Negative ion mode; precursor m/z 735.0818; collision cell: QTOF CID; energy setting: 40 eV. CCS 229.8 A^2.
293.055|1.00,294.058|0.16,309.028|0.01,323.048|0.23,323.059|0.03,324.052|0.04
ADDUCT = [2M-H]-
FORMULA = C16H11F3N2O3S
